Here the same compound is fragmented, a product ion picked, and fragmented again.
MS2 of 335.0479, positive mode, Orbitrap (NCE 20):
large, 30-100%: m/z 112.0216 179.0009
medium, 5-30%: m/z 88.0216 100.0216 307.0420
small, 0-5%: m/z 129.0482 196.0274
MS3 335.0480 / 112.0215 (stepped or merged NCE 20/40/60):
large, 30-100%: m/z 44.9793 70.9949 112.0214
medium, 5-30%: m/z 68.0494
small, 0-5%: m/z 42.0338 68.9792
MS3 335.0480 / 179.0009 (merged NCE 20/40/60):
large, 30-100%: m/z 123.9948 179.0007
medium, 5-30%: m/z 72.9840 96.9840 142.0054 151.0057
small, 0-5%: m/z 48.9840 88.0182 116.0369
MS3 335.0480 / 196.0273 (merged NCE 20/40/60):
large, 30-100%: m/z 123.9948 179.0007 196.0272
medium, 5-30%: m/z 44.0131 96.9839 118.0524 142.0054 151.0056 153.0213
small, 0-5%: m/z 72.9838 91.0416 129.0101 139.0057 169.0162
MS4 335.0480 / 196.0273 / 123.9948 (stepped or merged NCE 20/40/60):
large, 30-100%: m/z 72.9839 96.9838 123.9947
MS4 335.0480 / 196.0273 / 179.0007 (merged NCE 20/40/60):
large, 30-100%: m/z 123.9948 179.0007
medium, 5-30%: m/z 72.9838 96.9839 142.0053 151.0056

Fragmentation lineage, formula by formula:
C13H12ClN6OS+, minus C8H6ClN5O gives C5H6NS+
1. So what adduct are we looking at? [M+H]+
2. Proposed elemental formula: C13H11ClN6OS
3. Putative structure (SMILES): Cc1ncc(CNC(=O)c2ccc(-n3cnnn3)cc2Cl)s1
